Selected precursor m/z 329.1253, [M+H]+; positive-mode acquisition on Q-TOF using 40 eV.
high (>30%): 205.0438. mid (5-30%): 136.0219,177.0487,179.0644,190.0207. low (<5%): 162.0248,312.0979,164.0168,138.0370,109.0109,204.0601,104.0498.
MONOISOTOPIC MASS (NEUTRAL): 328.1169. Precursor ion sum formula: C14H19F2N4OS+. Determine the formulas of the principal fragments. 205.0438 C10H9N2OS+. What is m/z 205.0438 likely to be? C10H9N2OS+. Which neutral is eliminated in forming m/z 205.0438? C4H10F2N2. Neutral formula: C14H18F2N4OS. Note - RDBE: 7. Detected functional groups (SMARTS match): amide, primary amine, thiazole. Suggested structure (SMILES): Cc1nc(-c2cc(C(=O)NC(CCN)C(F)F)n(C)c2)cs1. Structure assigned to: N-(4-amino-1,1-difluorobutan-2-yl)-1-methyl-4-(2-methyl-1,3-thiazol-4-yl)-1H-pyrrole-2-carboxamide.
